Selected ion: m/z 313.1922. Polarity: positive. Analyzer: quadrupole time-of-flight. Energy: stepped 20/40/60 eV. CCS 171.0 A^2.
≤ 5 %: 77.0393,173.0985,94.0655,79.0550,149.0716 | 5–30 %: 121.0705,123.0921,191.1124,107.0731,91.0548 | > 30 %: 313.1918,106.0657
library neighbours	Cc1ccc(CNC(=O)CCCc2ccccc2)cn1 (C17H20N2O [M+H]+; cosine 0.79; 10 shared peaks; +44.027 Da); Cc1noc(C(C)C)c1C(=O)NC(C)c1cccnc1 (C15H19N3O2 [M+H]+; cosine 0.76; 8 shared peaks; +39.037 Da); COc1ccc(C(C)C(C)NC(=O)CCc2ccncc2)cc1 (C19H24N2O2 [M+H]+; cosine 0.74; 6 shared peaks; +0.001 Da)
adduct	[M+H]+
formula	C19H24N2O2
diagnostic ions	91.0548 = benzyl/tropylium; 77.0393 = phenyl
smiles	COc1ccccc1CC(C)CC(=O)NCc1ccc(C)nc1
